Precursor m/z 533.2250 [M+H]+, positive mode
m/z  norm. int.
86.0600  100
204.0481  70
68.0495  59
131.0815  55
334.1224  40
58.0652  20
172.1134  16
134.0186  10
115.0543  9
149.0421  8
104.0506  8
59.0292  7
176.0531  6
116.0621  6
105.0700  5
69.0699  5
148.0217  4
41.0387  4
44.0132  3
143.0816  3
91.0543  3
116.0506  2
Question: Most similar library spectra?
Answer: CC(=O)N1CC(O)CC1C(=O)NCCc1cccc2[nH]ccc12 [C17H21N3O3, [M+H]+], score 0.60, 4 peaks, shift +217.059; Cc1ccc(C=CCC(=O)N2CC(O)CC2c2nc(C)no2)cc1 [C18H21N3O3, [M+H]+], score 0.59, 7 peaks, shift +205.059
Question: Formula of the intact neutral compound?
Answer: C26H33FN4O5S
Question: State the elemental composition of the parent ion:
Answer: C26H34FN4O5S+
Question: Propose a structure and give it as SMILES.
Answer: C(=O)(NC(C(=O)N1CC(O)CC1C(=O)NCc1ccc(-c2scnc2C)cc1O)C(C)(C)C)C1(F)CC1
Question: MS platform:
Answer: Orbitrap ID-X, MSn scans merged into one pseudo-MS2
Question: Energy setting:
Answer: stepped or merged NCE 20/30/40/60
